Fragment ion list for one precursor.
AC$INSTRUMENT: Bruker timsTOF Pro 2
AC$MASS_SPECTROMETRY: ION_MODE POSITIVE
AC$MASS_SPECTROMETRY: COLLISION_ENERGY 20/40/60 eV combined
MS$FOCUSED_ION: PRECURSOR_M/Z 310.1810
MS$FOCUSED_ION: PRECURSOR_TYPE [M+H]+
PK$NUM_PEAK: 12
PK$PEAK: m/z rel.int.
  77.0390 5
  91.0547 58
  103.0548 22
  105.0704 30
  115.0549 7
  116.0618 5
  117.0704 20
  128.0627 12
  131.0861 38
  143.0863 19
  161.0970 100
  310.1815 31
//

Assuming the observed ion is [M+H]+, M is 310.1810 - 1.0073 = 309.1737 Da.
Searched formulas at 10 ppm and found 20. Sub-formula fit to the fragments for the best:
C17H24FNO3 -1.0 ppm, 98%
C20H23NO2 +2.7 ppm, 98%
C15H24ClN5 +5.5 ppm, 98%
C13H20FN7O +7.7 ppm, 98%
C17H27NO2S -8.2 ppm, 98%
While C20H23NO2 and C15H24ClN5 explain an equal share of the peaks, the assignment goes to C20H23NO2 (+2.7 ppm, RDBE 10).
Product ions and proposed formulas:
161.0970 C11H13O+, loss of C9H11NO
143.0863 C11H11+, loss of C9H13NO2
131.0861 C10H11+, loss of C10H13NO2
117.0704 C9H9+, loss of C11H15NO2
105.0704 C8H9+, loss of C12H15NO2
103.0548 C8H7+, loss of C12H17NO2
91.0547 C7H7+, loss of C13H17NO2; benzyl/tropylium
Structural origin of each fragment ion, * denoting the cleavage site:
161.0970 *C1(c2ccccc2)CCOCC1
105.0704 *CCc1ccccc1
103.0548 *CCc1ccccc1
91.0547 *Cc1ccccc1
Final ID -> c1ccc(C2(C(=O)NCCc3ccccc3)CCOCC2)cc1 | C20H23NO2
